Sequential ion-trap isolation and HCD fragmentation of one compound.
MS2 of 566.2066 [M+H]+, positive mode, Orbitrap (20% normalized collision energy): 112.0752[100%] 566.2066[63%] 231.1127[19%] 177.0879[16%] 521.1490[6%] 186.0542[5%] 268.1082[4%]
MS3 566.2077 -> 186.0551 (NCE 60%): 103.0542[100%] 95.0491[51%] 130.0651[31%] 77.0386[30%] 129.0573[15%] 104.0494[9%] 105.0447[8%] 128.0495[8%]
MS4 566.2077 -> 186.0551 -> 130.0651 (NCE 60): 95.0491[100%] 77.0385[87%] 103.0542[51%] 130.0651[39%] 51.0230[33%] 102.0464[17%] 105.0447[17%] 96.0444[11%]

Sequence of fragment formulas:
C31H29ClN7O2+ -(C20H21ClN6)-> C11H8NO2+ -(C2O2)-> C9H8N+
Proposed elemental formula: C31H28ClN7O2
What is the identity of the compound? THZ1
Resolved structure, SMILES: CN(C)CC=CC(=O)Nc1ccc(C(=O)Nc2cccc(Nc3ncc(Cl)c(-c4c[nH]c5ccccc45)n3)c2)cc1
